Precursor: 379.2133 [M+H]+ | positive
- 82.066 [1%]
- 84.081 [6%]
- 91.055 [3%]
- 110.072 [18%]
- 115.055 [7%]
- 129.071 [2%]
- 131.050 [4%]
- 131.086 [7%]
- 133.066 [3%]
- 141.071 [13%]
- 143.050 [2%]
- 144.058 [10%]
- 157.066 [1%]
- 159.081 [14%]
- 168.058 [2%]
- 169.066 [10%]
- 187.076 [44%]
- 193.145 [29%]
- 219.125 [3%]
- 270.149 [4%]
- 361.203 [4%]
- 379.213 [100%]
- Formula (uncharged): C22H26N4O2
- Determine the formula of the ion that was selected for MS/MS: C22H27N4O2+
- What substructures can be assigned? amide; benzene ring; piperidine
- SMILES: c1ccnnc1N(C)C1CCN(C(=O)C2CC23CCOc2ccccc23)CC1
- Instrument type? Bruker timsTOF Pro 2
- Which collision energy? stepped 20/40/60 eV
- CCS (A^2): 184.4
